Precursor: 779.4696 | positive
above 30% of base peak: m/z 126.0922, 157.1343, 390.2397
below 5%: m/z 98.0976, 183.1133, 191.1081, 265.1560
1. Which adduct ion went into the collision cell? [2M+H]+
2. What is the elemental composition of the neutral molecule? C21H31N3O4
3. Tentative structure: C12CN(CCO1)CCC2N(C)C(=O)NCC(C)(C)c1ccc2c(c1)OCCO2
4. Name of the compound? 1-[2-(2,3-dihydro-1,4-benzodioxin-6-yl)-2-methylpropyl]-3-methyl-3-{4-oxa-1-azabicyclo[3.3.1]nonan-6-yl}urea
5. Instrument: Bruker timsTOF Pro 2
6. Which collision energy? 60 eV
7. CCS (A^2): 283.0
